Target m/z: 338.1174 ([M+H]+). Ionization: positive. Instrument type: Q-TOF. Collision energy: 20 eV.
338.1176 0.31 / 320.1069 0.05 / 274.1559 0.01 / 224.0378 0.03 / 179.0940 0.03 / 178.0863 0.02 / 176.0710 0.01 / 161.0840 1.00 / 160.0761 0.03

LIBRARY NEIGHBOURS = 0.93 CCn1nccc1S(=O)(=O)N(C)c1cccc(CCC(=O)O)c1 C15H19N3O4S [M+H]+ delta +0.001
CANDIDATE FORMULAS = C15H16F5NO2 (0.0 ppm), C15H19N3O4S (+1.5 ppm), C13H24NO5PS (-3.4 ppm), C13H16FN7OS (-5.9 ppm), C13H18F3N3O2S (+8.7 ppm); 68 CHNOPSFCl formulas within 10 ppm
FORMULA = C15H19N3O4S
SMILES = Cc1cnn(C)c1S(=O)(=O)N(C)c1cccc(CCC(=O)O)c1
